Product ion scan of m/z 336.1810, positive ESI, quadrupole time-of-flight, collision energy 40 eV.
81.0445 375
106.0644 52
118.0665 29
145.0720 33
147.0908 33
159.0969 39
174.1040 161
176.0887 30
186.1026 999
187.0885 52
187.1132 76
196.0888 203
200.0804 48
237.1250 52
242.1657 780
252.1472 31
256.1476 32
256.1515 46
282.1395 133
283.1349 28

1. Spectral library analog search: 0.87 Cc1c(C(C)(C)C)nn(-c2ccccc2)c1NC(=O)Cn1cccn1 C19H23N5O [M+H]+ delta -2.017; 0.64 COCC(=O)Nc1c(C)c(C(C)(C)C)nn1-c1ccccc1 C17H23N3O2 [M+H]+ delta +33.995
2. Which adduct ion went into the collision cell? [M+H]+
3. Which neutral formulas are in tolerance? C11H25N7O3S (-0.7 ppm), C19H21N5O (-2.6 ppm), C11H23ClFN9 (-3.5 ppm), C13H25F4NO4 (+5.2 ppm), C8H24ClF2N9O (-6.9 ppm); 28 CHNOPSFCl formulas within 10 ppm
4. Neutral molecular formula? C19H21N5O
5. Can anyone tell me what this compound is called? 4-{4-[(5-methyl-1,2-oxazol-3-yl)methyl]piperazin-1-yl}-2-phenylpyrimidine
6. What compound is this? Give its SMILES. c1cccc(-c2nccc(N3CCN(Cc4cc(C)on4)CC3)n2)c1
